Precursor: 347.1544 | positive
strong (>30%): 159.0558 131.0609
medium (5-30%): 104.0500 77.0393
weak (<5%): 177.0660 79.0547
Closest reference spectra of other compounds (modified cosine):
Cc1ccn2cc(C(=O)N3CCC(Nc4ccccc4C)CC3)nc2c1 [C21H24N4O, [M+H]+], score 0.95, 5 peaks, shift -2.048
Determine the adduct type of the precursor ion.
[M+H]+
Identify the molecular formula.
C17H22N4O2S
Propose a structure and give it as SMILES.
CCC(C)NC(=O)C1CSCN1C(=O)c1cn2ccc(C)cc2n1
MS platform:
Bruker timsTOF Pro 2
Energy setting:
60 eV
CCS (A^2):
183.0
